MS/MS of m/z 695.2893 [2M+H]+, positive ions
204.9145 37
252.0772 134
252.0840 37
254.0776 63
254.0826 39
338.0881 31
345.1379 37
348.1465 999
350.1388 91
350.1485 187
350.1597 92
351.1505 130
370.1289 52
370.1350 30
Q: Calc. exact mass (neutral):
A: 347.1401
Q: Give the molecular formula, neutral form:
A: C18H22ClN3O2
Q: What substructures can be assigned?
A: amide; methoxy; benzene ring; pyrrolidine; pyrazole; aryl chloride
Q: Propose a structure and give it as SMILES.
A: COc1cccc(Cl)c1CC(=O)N1CCCC1c1cnn(C)c1C
Q: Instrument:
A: Bruker timsTOF Pro 2
Q: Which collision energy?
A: 20/40/60 eV combined
Q: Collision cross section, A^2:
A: 241.8
